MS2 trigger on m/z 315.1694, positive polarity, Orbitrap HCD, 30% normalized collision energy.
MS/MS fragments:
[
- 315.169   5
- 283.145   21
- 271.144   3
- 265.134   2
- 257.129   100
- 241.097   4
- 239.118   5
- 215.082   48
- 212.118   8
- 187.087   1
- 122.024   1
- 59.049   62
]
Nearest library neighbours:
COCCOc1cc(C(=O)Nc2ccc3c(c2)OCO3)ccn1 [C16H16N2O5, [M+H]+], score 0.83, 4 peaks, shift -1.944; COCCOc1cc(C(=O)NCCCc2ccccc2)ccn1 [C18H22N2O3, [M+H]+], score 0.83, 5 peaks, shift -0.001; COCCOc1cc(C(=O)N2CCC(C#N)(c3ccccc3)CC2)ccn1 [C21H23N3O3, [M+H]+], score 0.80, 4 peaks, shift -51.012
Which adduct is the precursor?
[M+H]+
Candidate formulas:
C13H23ClN6O (-0.2 ppm), C14H26F3O2P (-0.4 ppm), C10H26N4O5S (-0.9 ppm), C8H20F2N8O3 (-1.7 ppm), C18H22N2O3 (-2.9 ppm); 17 CHNOPSFCl formulas within 5 ppm
Based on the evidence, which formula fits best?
C18H22N2O3
Can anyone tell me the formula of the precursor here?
C18H23N2O3+
Tentative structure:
c1(C(=O)Nc2ccccc2C(C)C)ccnc(OCCOC)c1
